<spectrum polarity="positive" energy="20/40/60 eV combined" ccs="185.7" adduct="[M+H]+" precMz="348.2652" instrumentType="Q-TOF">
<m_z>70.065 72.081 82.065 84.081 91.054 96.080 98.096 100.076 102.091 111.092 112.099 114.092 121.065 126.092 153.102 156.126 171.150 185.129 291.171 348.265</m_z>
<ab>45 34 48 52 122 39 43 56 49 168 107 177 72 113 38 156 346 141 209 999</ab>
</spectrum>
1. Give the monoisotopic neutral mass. 347.2573
2. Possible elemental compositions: C17H34FN3O3 (-1.4 ppm), C20H33N3O2 (+1.9 ppm), C19H38ClNO2 (-3.4 ppm), C15H34ClN7 (+4.3 ppm), C18H32F3N3 (+8.9 ppm); 12 CHNOPSFCl formulas within 10 ppm
3. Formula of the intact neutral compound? C20H33N3O2
4. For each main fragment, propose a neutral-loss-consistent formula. 171.150 C9H19N2O+; 114.092 C6H12NO+; 111.092 C6H11N2+
5. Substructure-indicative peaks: 91.054 = benzyl/tropylium
6. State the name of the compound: 2-[4-(2-hydroxypropyl)-3-methylpiperazin-1-yl]-N-(2-phenylbutyl)acetamide
7. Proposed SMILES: CCC(CNC(=O)CN1CCN(CC(C)O)C(C)C1)c1ccccc1
